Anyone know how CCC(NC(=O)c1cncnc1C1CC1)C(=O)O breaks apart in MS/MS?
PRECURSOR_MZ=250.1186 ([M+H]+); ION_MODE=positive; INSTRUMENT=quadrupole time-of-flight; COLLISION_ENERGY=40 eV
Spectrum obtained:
Mid (5-30%): [77.040 93.034 94.066 105.045 [C6H5N2+] 120.045 121.077 [C7H9N2+] 146.072 [C8H8N3+] 148.055 149.072 [C8H9N2O+] 174.066 [C9H8N3O+] 175.074 177.103 204.114 [C11H14N3O+]]
High (30-100%): [92.050 119.061 [C7H7N2+] 147.056 [C8H7N2O+]]
